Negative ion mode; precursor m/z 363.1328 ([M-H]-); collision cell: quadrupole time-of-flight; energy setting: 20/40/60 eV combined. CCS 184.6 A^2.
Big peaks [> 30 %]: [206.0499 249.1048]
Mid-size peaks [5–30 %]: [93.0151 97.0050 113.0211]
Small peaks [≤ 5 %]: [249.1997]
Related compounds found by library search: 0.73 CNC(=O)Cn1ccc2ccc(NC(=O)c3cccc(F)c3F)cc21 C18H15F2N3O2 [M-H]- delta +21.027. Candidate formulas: C19H19F3N2O2 (+0.6 ppm), C22H21FN2S (-2.4 ppm), C14H22F2N4O3S (+5.5 ppm); 92 CHNOPSFCl formulas within 10 ppm. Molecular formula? C19H19F3N2O2. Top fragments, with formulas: 249.1048 C13H14FN2O2-; 206.0499 C10H7FN2O2-; 113.0211 C6H3F2-; 93.0151 C6H2F-. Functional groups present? amide; benzene ring; aryl fluoride. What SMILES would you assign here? Fc1cccc(F)c1C(=O)NC(C(=O)NCc1ccc(F)cc1)C(C)C.
